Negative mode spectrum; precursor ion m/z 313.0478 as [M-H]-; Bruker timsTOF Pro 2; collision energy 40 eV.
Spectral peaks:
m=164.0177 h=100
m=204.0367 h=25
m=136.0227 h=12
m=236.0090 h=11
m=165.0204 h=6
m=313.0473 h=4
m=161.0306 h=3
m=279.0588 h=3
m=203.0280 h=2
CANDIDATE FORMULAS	C16H14N2OS2 (+1.0 ppm), C12H17ClF2O3S (-1.3 ppm), C8H8ClFN10O (-1.4 ppm), C18H15ClOS (+5.9 ppm); 84 CHNOPSFCl formulas within 10 ppm
FORMULA	C16H14N2OS2
FRAGMENTS	236.0090 C10H8N2OS2-, 204.0367 C10H8N2OS-
SMILES	c12c(sc3nc(CSc4ccccc4)[nH]c(=O)c13)CCC2
